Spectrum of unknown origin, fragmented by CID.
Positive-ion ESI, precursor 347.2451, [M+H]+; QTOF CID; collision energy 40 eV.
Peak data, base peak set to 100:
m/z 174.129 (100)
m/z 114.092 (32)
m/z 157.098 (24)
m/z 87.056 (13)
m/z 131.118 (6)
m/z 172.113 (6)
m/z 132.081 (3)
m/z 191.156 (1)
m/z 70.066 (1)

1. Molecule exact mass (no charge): 346.2369
2. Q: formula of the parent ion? C19H31N4O2+
3. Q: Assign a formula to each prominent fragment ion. 174.129 C12H16N+; 157.098 C7H13N2O2+; 131.118 C6H15N2O+; 114.092 C6H12NO+; 87.056 C3H7N2O+
4. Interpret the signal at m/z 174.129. C12H16N+
5. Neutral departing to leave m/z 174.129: C7H15N3O2
6. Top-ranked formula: C19H30N4O2
7. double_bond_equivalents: 7
8. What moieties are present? tertiary amine; aniline nitrogen; urea; benzene ring; morpholine; pyrrolidine
9. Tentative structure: CC(NC(=O)NCCN1CCOCC1)c1cccc(N2CCCC2)c1
